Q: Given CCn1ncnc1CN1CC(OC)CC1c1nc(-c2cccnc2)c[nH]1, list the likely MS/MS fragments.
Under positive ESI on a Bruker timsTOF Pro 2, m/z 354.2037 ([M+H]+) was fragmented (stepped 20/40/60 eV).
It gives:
Ion m/z  int  annotation
80.050  107  C5H6N+
82.040  107  C3H4N3+
98.072  49  C4H8N3+
110.072  416  C5H8N3+
146.072  212  C8H8N3+
149.083  148  C7H9N4+
172.088  53  C10H10N3+
177.114  949  C9H13N4+
196.088  206  C12H10N3+
209.141  673  C10H17N4O+
257.140  99  C14H17N4O+
354.205  999  C18H24N7O+
Ion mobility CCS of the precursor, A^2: 185.6
